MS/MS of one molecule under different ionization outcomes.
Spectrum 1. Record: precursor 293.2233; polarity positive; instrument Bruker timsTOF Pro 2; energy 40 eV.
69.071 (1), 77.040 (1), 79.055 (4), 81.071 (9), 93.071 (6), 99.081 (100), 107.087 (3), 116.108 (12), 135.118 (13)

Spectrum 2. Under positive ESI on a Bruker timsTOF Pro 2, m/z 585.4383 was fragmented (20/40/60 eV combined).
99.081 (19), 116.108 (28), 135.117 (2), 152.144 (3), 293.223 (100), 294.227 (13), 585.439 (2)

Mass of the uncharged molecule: 292.2160 from 293.2233 as [M+H]+, 292.2155 from 585.4383 as [2M+H]+.
formula: C17H28N2O2
fragments: from the [M+H]+ precursor, 135.118 C10H15+; 116.108 C6H14NO+; 99.081 C6H11O+; 93.071 C7H9+; 81.071 C6H9+
smiles: O=C(NCC1CCOCC1)NC1CC2CC1C1CCCC21
